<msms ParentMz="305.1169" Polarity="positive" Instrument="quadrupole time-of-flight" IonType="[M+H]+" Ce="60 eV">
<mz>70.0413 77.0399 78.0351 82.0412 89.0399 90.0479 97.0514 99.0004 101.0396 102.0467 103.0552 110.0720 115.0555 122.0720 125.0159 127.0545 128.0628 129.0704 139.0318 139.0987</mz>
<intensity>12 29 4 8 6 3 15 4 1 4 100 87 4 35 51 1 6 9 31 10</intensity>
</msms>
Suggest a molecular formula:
C15H17ClN4O
Enter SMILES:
O=C(CCc1cccc(Cl)c1)NCc1nncn1C1CC1
